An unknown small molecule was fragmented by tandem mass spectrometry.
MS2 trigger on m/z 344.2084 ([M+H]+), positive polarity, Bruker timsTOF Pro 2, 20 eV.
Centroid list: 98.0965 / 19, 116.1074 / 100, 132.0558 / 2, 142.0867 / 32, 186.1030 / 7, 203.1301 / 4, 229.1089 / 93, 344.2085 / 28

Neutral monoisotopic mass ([M+H]+): 344.2084 - 1.0073 = 343.2011 Da
For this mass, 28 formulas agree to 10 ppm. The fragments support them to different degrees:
C9H27FN9O2P +0.5 ppm, 99%
C18H25N5O2 +0.9 ppm, 100%
C10H29N7O4S +2.8 ppm, 99%
Rather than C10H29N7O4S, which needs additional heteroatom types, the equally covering C18H25N5O2 is selected (+0.9 ppm, RDBE 9).
Explaining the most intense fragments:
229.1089 C12H13N4O+, loss of C6H13NO
186.1030 C11H12N3+, loss of C7H14N2O2
142.0867 C7H12NO2+, loss of C11H14N4
116.1074 C6H14NO+, loss of C12H12N4O
98.0965 C6H12N+, loss of C12H14N4O2
Fragment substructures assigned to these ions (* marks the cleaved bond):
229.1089 *C(=O)NC1CCN(c2ccc(C#N)cn2)CC1
186.1030 *C1CCN(c2ccc(C#N)cn2)CC1
142.0867 *C(=O)N1CCC(C(C)O)C1
116.1074 *N1CCC(C(C)O)C1
The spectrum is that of N-[1-(5-cyanopyridin-2-yl)piperidin-4-yl]-3-(1-hydroxyethyl)pyrrolidine-1-carboxamide, C18H25N5O2, SMILES c1(N2CCC(NC(=O)N3CCC(C(C)O)C3)CC2)ccc(C#N)cn1.
The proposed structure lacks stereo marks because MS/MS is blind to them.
